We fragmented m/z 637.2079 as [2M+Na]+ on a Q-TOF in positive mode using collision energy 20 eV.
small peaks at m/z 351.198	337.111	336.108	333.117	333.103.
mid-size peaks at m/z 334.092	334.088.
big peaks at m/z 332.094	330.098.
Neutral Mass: 307.1088
Formula: C15H18ClN3O2
Fragments: 330.098 C15H18ClN3NaO2+
